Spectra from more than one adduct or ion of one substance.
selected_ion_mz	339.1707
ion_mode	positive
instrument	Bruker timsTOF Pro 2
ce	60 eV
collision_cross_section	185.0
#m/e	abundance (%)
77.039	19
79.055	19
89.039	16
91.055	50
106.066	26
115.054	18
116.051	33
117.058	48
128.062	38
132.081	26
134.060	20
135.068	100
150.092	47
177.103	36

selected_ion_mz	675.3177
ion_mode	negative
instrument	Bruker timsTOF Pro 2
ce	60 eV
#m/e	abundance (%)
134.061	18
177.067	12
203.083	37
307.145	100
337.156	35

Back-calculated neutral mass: 338.1634 from 339.1707 as [M+H]+, 338.1625 from 675.3177 as [2M-H]-.
1. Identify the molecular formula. C20H22N2O3
2. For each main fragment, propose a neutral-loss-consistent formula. from the [M+H]+ precursor, 177.103 C10H13N2O+, 135.068 C8H9NO+, 128.062 C10H8+, 117.058 C8H7N+, 91.055 C7H7+
3. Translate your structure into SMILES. O=C(NC1CC(CO)(c2ccccc2)C1)c1cc(C2CC2)[nH]c(=O)c1
4. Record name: 6-cyclopropyl-2-oxo-N-[(1r,3r)-3-(hydroxymethyl)-3-phenylcyclobutyl]-1,2-dihydropyridine-4-carboxamide
